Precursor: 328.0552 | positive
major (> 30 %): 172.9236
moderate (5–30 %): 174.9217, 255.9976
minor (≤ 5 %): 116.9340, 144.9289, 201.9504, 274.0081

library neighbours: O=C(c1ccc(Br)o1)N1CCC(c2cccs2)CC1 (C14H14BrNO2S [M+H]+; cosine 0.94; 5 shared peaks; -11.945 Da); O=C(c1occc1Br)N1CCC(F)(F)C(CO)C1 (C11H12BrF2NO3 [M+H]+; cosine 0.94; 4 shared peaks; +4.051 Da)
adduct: [M+H]+
neutral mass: 327.0470
formula: C14H18BrNO3
fragments: 255.9976 C10H11BrNO2+, 172.9236 C5H2BrO2+
smiles: c1cc(Br)c(C(=O)N2CCCC(OCC3CC3)C2)o1
instrument: Bruker timsTOF Pro 2
collision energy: 40 eV
ccs: 161.6
